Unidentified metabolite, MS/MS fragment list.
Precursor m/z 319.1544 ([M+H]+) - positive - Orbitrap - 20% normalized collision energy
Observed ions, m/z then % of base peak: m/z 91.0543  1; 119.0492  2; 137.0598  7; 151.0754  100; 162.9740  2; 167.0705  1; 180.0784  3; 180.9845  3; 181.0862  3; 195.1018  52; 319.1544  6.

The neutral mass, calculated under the [M+H]+ assumption, is 319.1544 - 1.0073 = 318.1471 Da.
Candidates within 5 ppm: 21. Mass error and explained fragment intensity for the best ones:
C11H22N6O3S -0.9 ppm, 97%
C18H22O5 +1.3 ppm, 97%
C16H24F2O2S +1.9 ppm, 97%
C15H23FO6 -2.3 ppm, 96%
C12H23N4O4P +4.5 ppm, 97%
Fragment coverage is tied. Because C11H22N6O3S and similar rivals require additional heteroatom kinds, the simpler C18H22O5 is chosen (+1.3 ppm; RDBE 8).
Which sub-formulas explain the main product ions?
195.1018 C11H15O3+, loss of C7H8O2
181.0862 C10H13O3+, loss of C8H10O2
151.0754 C9H11O2+, loss of C9H12O3
137.0598 C8H9O2+, loss of C10H14O3
Fragment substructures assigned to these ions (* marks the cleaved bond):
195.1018 *CCc1cc(OC)c(OC)c(OC)c1
181.0862 *Cc1cc(OC)c(OC)c(OC)c1
151.0754 *CCc1ccc(OC)c(O)c1
137.0598 *Cc1ccc(OC)c(O)c1
What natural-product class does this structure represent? Shikimates and Phenylpropanoids > Stilbenoids
The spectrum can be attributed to Erianin, C18H22O5, COc1ccc(CCc2cc(OC)c(OC)c(OC)c2)cc1O.
